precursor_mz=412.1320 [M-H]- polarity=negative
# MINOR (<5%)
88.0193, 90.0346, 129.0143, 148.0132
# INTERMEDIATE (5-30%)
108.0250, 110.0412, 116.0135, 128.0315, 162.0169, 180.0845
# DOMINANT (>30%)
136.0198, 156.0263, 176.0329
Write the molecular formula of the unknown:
C19H22F3N3O2S
Fragment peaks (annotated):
176.0329 C7H5F3NO-; 162.0169 C6H3F3NO-; 156.0263 C7H4F2NO-; 128.0315 C6H4F2N-; 116.0135 C7H2NO-; 90.0346 C6H4N-
Inferred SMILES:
O=C(Cn1cccc(C(F)(F)F)c1=O)NCCc1nc(C2CCCCC2)cs1
Which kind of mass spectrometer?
Bruker timsTOF Pro 2
Collision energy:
40 eV
Collision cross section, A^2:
207.9
